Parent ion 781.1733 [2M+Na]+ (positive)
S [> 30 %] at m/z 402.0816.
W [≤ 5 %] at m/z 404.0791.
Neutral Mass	379.0912
Formula	C18H21NO4S2
Fragments	402.0816 C18H21NNaO4S2+
Rdbe	9
Instrument	Bruker timsTOF Pro 2
Collision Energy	40 eV
Ccs	279.4
